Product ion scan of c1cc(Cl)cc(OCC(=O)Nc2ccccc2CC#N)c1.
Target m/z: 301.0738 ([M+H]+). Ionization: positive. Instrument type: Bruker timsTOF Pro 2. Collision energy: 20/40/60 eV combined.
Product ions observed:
<pre>
145.076 1.00
117.058 0.98
111.000 0.33
132.068 0.17
133.076 0.16
141.010 0.16
173.071 0.15
130.065 0.08
</pre>
CCS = 172.6
